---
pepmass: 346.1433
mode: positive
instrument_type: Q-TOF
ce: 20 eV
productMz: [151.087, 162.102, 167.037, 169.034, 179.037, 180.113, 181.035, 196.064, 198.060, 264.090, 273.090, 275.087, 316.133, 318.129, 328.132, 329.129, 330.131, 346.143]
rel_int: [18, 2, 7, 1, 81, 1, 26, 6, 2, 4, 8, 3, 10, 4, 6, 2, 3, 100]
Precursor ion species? [M+H]+. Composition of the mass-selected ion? C17H21ClN5O+. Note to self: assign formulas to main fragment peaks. 316.133 C16H19ClN5+, 179.037 C9H8ClN2+, 151.087 C8H11N2O+. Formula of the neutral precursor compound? C17H20ClN5O. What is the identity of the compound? (2S,3S)-N-[(6-chloro-1-methyl-1H-1,3-benzodiazol-2-yl)methyl]-2-(1-methyl-1H-pyrazol-5-yl)oxolan-3-amine. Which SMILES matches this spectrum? Cn1nccc1C1OCCC1NCc1nc2ccc(Cl)cc2n1C.
